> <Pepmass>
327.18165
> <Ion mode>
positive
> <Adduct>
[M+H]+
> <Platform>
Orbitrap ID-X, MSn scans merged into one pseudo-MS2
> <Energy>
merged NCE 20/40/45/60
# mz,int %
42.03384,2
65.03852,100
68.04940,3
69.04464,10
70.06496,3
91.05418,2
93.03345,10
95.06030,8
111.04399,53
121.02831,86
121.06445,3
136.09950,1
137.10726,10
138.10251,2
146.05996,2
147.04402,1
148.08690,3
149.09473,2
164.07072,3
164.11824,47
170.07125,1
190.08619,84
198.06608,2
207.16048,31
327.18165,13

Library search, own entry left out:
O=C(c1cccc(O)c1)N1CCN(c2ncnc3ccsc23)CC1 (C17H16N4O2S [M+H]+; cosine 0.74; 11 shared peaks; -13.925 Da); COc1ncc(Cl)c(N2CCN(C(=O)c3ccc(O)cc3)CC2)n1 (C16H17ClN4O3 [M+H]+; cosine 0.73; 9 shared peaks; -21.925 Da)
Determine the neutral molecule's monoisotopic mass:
326.1743
Best-fit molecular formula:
C18H22N4O2
Peak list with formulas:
207.16048 C11H19N4+, 190.08619 C11H12NO2+, 164.11824 C9H14N3+, 121.02831 C7H5O2+, 95.06030 C5H7N2+, 93.03345 C6H5O+, 68.04940 C4H6N+, 65.03852 C5H5+
SMILES:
CC(C)c1nccc(N2CCN(C(=O)c3cccc(O)c3)CC2)n1
